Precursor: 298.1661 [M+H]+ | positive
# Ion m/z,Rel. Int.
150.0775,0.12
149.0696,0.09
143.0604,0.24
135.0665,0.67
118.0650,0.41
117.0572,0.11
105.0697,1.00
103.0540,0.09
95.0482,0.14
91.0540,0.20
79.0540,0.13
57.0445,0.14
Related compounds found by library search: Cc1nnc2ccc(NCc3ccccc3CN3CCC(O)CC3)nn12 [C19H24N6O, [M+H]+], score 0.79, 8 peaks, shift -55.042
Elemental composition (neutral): C16H19N5O
Major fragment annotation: 150.0775 C6H8N5+, 135.0665 C6H7N4+, 118.0650 C8H8N+, 117.0572 C8H7N+, 105.0697 C8H9+, 103.0540 C8H7+, 91.0540 C7H7+, 79.0540 C6H7+
Substructure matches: benzene ring
Elucidated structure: CCOCc1ccccc1CNc1ccc2nc(C)nn2n1
Instrument: Orbitrap ID-X
Collision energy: NCE 60
